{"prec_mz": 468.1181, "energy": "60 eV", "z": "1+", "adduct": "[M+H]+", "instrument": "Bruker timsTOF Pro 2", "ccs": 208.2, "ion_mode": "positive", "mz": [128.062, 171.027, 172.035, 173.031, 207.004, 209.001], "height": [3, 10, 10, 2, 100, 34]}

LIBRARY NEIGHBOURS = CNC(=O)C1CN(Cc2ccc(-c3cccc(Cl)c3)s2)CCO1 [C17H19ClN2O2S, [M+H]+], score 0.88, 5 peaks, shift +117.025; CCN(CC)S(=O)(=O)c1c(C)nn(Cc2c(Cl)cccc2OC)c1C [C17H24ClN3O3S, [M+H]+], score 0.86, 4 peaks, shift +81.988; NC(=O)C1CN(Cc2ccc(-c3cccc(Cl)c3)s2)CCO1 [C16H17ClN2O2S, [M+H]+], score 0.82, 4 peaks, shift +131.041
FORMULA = C21H26ClN3O3S2
FRAGMENTS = 172.035 C11H8S+, 171.027 C11H7S+
GROUPS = amide, sulfone, tertiary amine, benzene ring, piperazine, thiophene, aryl chloride
NAME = 2-(4-{[5-(2-chlorophenyl)thiophen-2-yl]methyl}piperazin-1-yl)-N-(1,1-dioxo-1lambda6-thiolan-3-yl)acetamide
SMILES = O=C(CN1CCN(Cc2ccc(-c3ccccc3Cl)s2)CC1)NC1CCS(=O)(=O)C1
